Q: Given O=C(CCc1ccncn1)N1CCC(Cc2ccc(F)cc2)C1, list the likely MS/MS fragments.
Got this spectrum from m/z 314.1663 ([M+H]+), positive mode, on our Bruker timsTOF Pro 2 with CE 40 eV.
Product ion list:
strong (>30%): 107.061 135.056
medium (5-30%): 180.119
weak (<5%): 80.050
